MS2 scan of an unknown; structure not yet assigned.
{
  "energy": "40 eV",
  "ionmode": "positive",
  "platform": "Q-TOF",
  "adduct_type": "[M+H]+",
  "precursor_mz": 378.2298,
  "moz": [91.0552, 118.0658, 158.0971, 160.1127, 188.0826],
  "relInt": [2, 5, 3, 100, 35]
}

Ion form [M+H]+; neutral M computed as 378.2298 - 1.0073 = 377.2225.
Exam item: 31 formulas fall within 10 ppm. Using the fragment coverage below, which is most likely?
C19H28FN5O2 -0.5 ppm, 99%
C20H32N3O2P -1.8 ppm, 100%
C21H32ClN3O -2.3 ppm, 99%
C22H27N5O +2.6 ppm, 99%
C19H31N5OS -6.4 ppm, 99%
Equal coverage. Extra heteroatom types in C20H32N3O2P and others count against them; C22H27N5O stands (+2.6 ppm, RDBE 12).
Candidate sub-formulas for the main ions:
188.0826 C10H10N3O+, loss of C12H18N2
160.1127 C11H14N+, loss of C11H14N4O
118.0658 C8H8N+, loss of C14H20N4O
What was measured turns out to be Cc1nc2c(cc1C(=O)N(C)Cc1ccccc1N1CCCC1)c(C)nn2C, i.e. C22H27N5O.
